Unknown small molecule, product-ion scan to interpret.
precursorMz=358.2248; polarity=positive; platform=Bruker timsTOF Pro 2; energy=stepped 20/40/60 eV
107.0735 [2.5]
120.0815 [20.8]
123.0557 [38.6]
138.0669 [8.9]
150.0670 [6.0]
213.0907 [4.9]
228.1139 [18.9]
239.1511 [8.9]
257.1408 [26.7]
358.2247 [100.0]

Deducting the [M+H]+ adduct from the precursor gives 358.2248 - 1.0073 = 357.2175 Da.
Elemental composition C19H27N5O2 (+2.9 ppm, RDBE 9), picked from 29 formulas within 10 ppm.
With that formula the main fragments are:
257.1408 C14H17N4O+, loss of C5H11NO
239.1511 C11H19N4O2+, loss of C8H9N
228.1139 C13H14N3O+, loss of C6H14N2O
150.0670 C7H8N3O+, loss of C12H20N2O
138.0669 C6H8N3O+, loss of C13H20N2O
123.0557 C6H7N2O+, loss of C13H21N3O
120.0815 C8H10N+, loss of C11H18N4O2
The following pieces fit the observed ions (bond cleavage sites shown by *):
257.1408 *Cc1cn(C)nc1C(=O)NCCc1ccncc1C
239.1511 *NC(=O)c1nn(C)cc1CN1CCC(OC)C1
123.0557 *Cc1cn(C)nc1C(*)=O
120.0815 *CCc1ccncc1C
Assigned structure n1(C)cc(CN2CCC(OC)C2)c(C(=O)NCCc2ccncc2C)n1; molecular formula C19H27N5O2.
